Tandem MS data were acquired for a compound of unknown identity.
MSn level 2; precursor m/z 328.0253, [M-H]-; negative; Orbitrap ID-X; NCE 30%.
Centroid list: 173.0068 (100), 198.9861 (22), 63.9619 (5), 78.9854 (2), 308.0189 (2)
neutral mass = 329.0333
precursor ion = C14H9F3NO3S-
fragments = 63.9619 O2S-
formula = C14H10F3NO3S
rdbe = 9
groups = amide, sulfone, benzene ring, aryl fluoride
smiles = O=C(CS(=O)(=O)c1ccc(F)cc1)Nc1ccc(F)cc1F
